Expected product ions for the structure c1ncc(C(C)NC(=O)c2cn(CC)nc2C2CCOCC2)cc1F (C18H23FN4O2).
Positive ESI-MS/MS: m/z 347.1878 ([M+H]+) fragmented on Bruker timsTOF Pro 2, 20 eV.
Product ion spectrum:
m/e	rel. int.	label
161.1084	7
179.1184	5	C10H15N2O+
181.1341	3	C10H17N2O+
189.1032	3
206.1297	6
207.1135	100	C11H15N2O2+
317.1773	3	C17H22FN4O+
329.1777	3	C18H22FN4O+
347.1891	29	C18H24FN4O2+
